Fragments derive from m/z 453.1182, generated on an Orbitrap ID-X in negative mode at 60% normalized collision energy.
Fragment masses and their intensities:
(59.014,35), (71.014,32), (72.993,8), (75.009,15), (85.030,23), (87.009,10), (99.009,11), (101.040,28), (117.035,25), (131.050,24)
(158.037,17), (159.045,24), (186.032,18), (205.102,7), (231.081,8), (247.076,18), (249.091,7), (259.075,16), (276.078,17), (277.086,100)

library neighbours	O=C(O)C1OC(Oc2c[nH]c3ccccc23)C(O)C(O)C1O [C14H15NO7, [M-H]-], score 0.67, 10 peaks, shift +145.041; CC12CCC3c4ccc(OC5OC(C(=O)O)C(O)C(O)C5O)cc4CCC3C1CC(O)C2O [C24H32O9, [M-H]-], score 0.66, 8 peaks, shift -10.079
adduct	[M-H]-
neutral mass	454.1264
candidate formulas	C22H25Cl2F5 (+0.3 ppm), C12H23ClN10O5S (-1.6 ppm), C24H22O9 (-2.0 ppm), C13H28Cl2N4O9 (+4.7 ppm); 166 CHNOPSFCl formulas within 5 ppm
formula	C24H22O9
fragments	277.086 C18H13O3-, 71.014 C3H3O2-, 59.014 C2H3O2-
class	Benzenoids > Benzene and substituted derivatives > Terphenyls
name	Echoside C
smiles	O=C(O)C1OC(Oc2c(-c3ccccc3)cc(O)c(-c3ccccc3)c2O)C(O)C(O)C1O
